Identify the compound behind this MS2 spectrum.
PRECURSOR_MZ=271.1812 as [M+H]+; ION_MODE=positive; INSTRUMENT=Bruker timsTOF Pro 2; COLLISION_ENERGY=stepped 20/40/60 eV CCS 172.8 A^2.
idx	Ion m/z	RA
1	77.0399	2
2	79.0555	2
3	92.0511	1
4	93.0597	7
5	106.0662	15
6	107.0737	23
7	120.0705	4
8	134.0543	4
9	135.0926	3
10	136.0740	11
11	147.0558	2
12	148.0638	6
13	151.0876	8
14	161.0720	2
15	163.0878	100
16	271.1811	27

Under [M+H]+, neutral M equals 271.1812 - 1.0073 = 270.1739 Da.
Tolerance 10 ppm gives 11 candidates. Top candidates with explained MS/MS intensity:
C9H24ClFN6 +1.6 ppm, 71%
C14H23FN2O2 -1.6 ppm, 35%
C17H22N2O +2.6 ppm, 86%
C7H20F2N8O +4.1 ppm, 81%
Fragment-based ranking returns C17H22N2O; error = +2.6 ppm, RDBE = 8.
Diagnostic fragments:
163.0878 C9H11N2O+, loss of C8H12
151.0876 C8H11N2O+, loss of C9H12
107.0737 C7H9N+, loss of C10H14NO
106.0662 C7H8N+, loss of C10H15NO
93.0597 C6H7N+, loss of C11H16NO
Assign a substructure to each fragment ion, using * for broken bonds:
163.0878 *CN(*)C(=O)c1cncc(CC)c1
151.0876 *N(*)C(=O)c1cncc(CC)c1
107.0737 *c1cncc(CC)c1
106.0662 *c1cncc(CC)c1
We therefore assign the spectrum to CCc1cncc(C(=O)N2CC3(CCC3)C2C2CC2)c1, a compound of formula C17H22N2O.
